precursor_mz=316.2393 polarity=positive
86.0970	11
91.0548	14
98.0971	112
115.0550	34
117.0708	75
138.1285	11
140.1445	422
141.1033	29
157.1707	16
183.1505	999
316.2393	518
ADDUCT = [M+H]+
FORMULA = C19H29N3O
FRAGMENTS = 183.1505 C10H19N2O+, 140.1445 C9H18N+, 117.0708 C9H9+, 115.0550 C9H7+, 98.0971 C6H12N+
SMILES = CCCN1CCC(CNC(=O)NC2Cc3ccccc3C2)CC1
INSTRUMENT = Bruker timsTOF Pro 2
COLLISION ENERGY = 20/40/60 eV combined
CCS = 182.1
